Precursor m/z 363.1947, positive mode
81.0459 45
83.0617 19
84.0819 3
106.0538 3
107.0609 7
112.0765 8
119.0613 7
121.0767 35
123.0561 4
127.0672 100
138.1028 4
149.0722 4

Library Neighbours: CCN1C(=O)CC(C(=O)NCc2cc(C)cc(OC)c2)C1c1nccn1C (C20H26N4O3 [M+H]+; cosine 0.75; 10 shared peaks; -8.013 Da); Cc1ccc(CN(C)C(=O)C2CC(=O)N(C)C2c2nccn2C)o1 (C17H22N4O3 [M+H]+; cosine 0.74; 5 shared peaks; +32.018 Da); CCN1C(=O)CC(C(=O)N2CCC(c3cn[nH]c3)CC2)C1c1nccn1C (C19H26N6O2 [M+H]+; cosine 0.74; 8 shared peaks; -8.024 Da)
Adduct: [M+H]+
Formula: C17H23FN6O2
Smiles: CCN1C(=O)CC(C(=O)NCc2cnn(CCF)c2)C1c1nccn1C
Instrument: Bruker timsTOF Pro 2
Collision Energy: 60 eV
Ccs: 185.4
